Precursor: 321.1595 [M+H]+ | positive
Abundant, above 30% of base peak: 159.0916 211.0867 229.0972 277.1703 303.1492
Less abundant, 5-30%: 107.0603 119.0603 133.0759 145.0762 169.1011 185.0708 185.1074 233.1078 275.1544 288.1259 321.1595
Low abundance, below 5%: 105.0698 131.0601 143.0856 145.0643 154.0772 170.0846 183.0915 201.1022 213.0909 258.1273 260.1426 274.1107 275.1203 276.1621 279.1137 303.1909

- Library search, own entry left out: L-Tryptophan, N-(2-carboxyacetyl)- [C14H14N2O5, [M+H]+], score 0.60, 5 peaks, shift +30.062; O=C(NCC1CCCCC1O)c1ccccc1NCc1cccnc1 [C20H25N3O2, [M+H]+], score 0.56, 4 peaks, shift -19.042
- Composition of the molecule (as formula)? C20H20N2O2
- Which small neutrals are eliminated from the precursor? H2O (water) to 303.1492, CO2 (carbon dioxide) to 277.1703
- Annotated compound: 3-methyl-11-(4-methylphenyl)-4,5,10,11-tetrahydropyrano[4,3-b][1,5]benzodiazepin-1(3H)-one
- Compound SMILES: Cc1ccc(C2Nc3ccccc3NC3=C2C(=O)OC(C)C3)cc1
- Instrument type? Orbitrap ID-X
- CE: 30% (normalized)
